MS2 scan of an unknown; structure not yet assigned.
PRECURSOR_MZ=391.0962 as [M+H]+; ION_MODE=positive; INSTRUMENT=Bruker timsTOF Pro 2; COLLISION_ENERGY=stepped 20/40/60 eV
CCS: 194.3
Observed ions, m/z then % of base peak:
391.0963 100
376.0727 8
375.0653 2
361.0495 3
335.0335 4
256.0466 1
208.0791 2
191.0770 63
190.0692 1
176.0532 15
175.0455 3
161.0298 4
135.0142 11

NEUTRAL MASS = 390.0883
NEUTRAL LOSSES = CH3 (a methyl radical) to 376.0727; C4H8 (butene) to 335.0335
FORMULA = C16H20F2N2O3S2
RDBE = 7
GROUPS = sulfonamide, benzene ring, morpholine, thiazole
SMILES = CC(C)(C)c1nc2ccc(S(=O)(=O)N3CCOC(C(F)F)C3)cc2s1
